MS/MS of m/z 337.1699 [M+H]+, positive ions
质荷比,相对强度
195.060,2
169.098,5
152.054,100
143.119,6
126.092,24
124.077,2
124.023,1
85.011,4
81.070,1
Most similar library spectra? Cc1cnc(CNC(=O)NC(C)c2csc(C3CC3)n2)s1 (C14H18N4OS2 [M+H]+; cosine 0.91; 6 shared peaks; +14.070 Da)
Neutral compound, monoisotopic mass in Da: 336.1620
Based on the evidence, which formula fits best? C16H24N4O2S
Any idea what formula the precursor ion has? C16H25N4O2S+
Write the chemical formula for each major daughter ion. 169.098 C8H13N2O2+, 152.054 C8H10NS+, 143.119 C7H15N2O+, 126.092 C7H12NO+
Give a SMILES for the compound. s1cc(C(C)NC(=O)N2CCCC(CC(N)=O)C2)nc1C1CC1
Instrument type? Bruker timsTOF Pro 2
Energy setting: 40 eV
Collision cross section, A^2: 178.3
